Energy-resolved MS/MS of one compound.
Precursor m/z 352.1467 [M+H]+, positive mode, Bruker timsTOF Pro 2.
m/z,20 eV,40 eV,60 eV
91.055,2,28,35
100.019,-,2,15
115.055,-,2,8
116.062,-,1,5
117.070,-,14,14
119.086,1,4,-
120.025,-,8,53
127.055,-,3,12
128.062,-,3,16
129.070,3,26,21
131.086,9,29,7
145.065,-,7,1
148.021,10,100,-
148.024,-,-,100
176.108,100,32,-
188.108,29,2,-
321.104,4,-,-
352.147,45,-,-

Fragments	176.108 C11H14NO+; 148.021 C8H3FNO+; 127.055 C10H7+; 120.025 C7H3FN+; 117.070 C9H9+; 100.019 C7H2N+; 91.055 C7H7+
Formula	C20H18FN3O2
Smiles	c1cc(C(=O)NCC2CC(=O)N(C)C2c2ccccc2)cc(C#N)c1F
